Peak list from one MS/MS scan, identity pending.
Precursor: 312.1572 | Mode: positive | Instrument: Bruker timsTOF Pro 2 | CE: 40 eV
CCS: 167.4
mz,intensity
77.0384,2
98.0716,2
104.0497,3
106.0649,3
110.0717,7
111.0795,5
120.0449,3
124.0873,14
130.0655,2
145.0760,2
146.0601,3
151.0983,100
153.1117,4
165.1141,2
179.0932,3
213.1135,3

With [M+H]+ as the ion type, we get M = 312.1572 - 1.0073 = 311.1499.
Accurate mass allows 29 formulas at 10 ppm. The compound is C15H17N7O (+1.5 ppm, 11 rings plus double bonds).
Breaking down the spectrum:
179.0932 C8H11N4O+, loss of C7H7N3
151.0983 C7H11N4+, loss of C8H7N3O
124.0873 C6H10N3+, loss of C9H8N4O
110.0717 C5H8N3+, loss of C10H10N4O
Pieces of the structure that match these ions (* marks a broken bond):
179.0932 *C(=O)N1CCn2c(CC)nnc2C1
151.0983 *N1CCn2c(CC)nnc2C1
It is 2-(1H-1,2,3-benzotriazol-1-yl)-1-{3-ethyl-5H,6H,7H,8H-[1,2,4]triazolo[4,3-a]pyrazin-7-yl}ethan-1-one, C15H17N7O; SMILES string CCc1nnc2n1CCN(C(=O)Cn1nnc3ccccc31)C2.
